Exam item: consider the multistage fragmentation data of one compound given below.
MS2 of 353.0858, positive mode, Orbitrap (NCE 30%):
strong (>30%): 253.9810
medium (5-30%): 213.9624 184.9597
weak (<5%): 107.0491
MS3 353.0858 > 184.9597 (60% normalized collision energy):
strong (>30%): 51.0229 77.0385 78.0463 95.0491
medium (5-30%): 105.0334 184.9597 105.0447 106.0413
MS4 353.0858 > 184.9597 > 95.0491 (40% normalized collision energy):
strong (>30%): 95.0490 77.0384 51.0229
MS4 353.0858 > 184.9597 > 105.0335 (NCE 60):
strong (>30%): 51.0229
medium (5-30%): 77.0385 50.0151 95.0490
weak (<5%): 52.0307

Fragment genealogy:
C16H22BrN2O2+ -(C9H16N2O)-> C7H6BrO+
Question: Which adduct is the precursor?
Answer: [M+H]+
Question: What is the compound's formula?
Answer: C16H21BrN2O2
Question: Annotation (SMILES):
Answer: COc1cc(CNC2CCCCC2)cc(Br)c1OCC#N
